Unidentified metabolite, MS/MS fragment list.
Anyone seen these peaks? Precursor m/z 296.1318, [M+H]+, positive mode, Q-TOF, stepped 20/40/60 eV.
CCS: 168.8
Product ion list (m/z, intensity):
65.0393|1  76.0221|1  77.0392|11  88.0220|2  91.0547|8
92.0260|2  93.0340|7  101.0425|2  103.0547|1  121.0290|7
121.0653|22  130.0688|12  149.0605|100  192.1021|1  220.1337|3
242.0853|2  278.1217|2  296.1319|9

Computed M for [M+H]+: 296.1318 - 1.0073 = 295.1245
Within 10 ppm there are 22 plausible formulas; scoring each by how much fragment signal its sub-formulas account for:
C15H21NO3S +1.0 ppm, 100%
C8H18FN7O2S +6.3 ppm, 93%
C15H18FNO4 +8.6 ppm, 88%
C15H21NO3S accounts for the largest share of fragment intensity and is selected (+1.0 ppm, RDBE 6).
Subformula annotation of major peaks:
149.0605 C9H9O2+, loss of C6H13NOS
130.0688 C6H12NS+, loss of C9H10O3
121.0653 C8H9O+, loss of C7H13NO2S
121.0290 C7H5O2+, loss of C8H17NOS
93.0340 C6H5O+, loss of C9H17NO2S
91.0547 C7H7+, loss of C8H15NO3S
77.0392 C6H5+, loss of C9H17NO3S; phenyl
Likely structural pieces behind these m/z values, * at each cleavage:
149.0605 *C(=O)c1cccc(OCC)c1
121.0653 *c1cccc(OCC)c1
121.0290 *Oc1cccc(C(*)=O)c1
93.0340 *Oc1cccc(*)c1
Compound: CCOc1cccc(C(=O)N2CCC(C)S(=O)CC2)c1; Formula: C15H21NO3S
